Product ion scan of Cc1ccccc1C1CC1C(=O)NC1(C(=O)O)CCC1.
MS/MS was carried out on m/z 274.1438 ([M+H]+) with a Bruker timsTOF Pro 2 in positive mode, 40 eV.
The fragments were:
strong (>30%): 115.055 [C9H7+] 131.086 [C10H11+] 141.070 [C11H9+] 144.058 [C10H8O+]
medium (5-30%): 91.055 [C7H7+] 129.070 [C10H9+] 159.081 [C11H11O+]
weak (<5%): 169.077
CCS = 165.4
